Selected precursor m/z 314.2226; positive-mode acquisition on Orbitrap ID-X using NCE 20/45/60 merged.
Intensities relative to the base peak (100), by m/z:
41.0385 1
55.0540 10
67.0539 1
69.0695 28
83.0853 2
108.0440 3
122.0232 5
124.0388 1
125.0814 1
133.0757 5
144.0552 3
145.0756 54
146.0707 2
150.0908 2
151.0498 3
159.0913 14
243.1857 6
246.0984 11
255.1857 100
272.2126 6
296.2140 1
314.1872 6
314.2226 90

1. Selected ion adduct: [M+H]+
2. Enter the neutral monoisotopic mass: 313.2154
3. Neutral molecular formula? C19H27N3O
4. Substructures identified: amide; benzene ring; imidazole
5. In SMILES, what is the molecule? C(C)(=O)NCCc1nc2ccccc2n1CCC1CCCCC1
